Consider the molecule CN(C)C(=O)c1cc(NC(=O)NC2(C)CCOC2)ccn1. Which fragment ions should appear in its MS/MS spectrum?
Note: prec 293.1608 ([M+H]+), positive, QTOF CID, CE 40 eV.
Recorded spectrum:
66.0341 = 0.02 <C4H4N+>
93.0457 = 1.00 <C5H5N2+>
111.0554 = 0.02 <C5H7N2O+>
119.0245 = 0.17 <C6H3N2O+>
121.0406 = 0.31 <C6H5N2O+>
147.0197 = 0.07 <C7H3N2O2+>
166.0981 = 0.27 <C8H12N3O+>
192.0771 = 0.12 <C9H10N3O2+>
